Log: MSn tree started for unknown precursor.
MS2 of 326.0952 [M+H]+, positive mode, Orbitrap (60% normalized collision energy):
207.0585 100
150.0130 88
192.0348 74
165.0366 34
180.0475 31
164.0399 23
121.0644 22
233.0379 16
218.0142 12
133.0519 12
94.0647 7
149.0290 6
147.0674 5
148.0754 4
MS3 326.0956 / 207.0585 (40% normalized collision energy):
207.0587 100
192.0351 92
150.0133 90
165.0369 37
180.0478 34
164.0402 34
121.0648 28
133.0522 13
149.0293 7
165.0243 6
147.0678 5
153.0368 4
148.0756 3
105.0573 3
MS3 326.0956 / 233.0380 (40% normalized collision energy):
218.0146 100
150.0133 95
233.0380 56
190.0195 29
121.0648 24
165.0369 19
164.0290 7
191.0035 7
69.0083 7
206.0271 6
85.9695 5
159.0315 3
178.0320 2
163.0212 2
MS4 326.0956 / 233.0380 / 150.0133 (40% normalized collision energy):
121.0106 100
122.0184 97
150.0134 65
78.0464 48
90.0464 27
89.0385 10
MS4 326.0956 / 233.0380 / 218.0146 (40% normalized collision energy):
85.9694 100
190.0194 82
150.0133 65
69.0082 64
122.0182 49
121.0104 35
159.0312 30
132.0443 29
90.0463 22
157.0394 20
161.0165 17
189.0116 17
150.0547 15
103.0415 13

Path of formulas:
C17H16N3O2S+, minus C7H5NO gives C10H11N2OS+
C17H16N3O2S+, minus C6H7N gives C11H9N2O2S+, minus CH3 gives C10H6N2O2S+
Formula	C17H15N3O2S
Smiles	N(C(=O)Nc1ccccc1)c1nc(-c2ccc(OC)cc2)cs1
Name	1-(4-(4-methoxyphenyl)thiazol-2-yl)-3-phenylurea
